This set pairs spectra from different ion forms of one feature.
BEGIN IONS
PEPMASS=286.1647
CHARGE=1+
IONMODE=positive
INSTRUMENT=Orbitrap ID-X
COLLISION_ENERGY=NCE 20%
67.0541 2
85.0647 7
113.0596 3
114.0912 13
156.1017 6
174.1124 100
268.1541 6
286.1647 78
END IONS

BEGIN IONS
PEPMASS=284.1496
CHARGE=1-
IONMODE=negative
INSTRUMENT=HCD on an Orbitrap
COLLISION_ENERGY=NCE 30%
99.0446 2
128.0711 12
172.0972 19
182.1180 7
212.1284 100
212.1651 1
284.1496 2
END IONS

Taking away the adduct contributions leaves 285.1574 from 286.1647 as [M+H]+, 285.1569 from 284.1496 as [M-H]-.
FORMULA: C14H23NO5
FRAGMENTS: from the [M-H]- precursor, 212.1284 C11H18NO3-; 182.1180 C10H16NO2-; 172.0972 C8H14NO3-; 128.0711 C6H10NO2-
SMILES: O=C(O)CCN(CC1CCCO1)C(=O)C1CCCOC1
NAME: 3-[1-(oxan-3-yl)-N-[(oxolan-2-yl)methyl]formamido]propanoic acid
